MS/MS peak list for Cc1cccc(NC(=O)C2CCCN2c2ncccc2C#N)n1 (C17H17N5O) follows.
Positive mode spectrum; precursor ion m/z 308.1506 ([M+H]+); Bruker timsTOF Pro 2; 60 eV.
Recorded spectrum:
76.018 / 0.05 C5H2N+
78.034 / 0.04 C5H4N+
93.045 / 0.04 C5H5N2+
103.029 / 0.96 C6H3N2+
105.045 / 0.08 C6H5N2+
120.056 / 0.09 C6H6N3+
128.050 / 0.06 C9H6N+
130.041 / 0.25 C7H4N3+
130.053 / 0.06 C8H6N2+
131.060 / 0.04 C8H7N2+
132.057 / 0.09 C7H6N3+
143.061 / 0.04 C9H7N2+
144.059 / 0.12
145.077 / 0.27 C9H9N2+
146.074 / 0.04
155.061 / 0.67 C10H7N2+
157.064 / 0.34
170.072 / 0.13 C10H8N3+
172.051 / 0.05 C9H6N3O+
172.087 / 1.00 C10H10N3+
